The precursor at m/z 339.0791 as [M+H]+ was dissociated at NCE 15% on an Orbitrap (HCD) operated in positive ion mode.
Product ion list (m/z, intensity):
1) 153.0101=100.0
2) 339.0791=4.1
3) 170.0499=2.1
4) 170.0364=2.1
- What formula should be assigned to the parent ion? C13H16ClN6OS+
- State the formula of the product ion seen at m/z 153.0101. C8H6ClO+
- What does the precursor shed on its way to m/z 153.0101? C5H10N6S
- Which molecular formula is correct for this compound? C13H15ClN6OS
- Determine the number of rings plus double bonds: 9
- Which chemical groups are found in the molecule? amide, benzene ring, aryl chloride
- Deduced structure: CCCn1nnc(NC(=S)NC(=O)c2ccc(C)cc2Cl)n1
